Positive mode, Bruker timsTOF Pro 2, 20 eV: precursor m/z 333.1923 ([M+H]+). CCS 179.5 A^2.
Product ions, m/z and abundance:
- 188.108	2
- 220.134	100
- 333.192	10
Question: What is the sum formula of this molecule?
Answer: C17H24N4O3
Question: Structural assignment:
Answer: CCn1c(C2CC(OC)CN2CCOc2ccccc2)n[nH]c1=O
